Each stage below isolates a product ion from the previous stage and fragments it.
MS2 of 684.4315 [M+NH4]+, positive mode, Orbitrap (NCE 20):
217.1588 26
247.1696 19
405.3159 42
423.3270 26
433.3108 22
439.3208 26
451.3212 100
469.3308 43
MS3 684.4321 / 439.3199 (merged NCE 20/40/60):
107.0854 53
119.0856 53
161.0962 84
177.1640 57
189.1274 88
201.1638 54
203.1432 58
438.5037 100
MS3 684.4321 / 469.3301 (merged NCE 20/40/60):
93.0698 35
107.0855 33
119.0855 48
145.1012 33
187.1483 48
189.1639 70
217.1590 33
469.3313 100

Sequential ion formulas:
C36H62NO11+, minus C7H19NO8 gives C29H43O3+
C36H62NO11+, minus C6H17NO7 gives C30H45O4+
Which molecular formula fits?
C36H58O11
Likely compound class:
Prenol lipids / Terpene glycosides
Can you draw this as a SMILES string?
CC1(C)CCC2(C(=O)OC3OC(CO)C(O)C(O)C3O)CCC3(C)C(=CCC4C5(C)CC(O)C(O)C(C)(CO)C5C(O)CC43C)C2C1
Proper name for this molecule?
chebuloside II
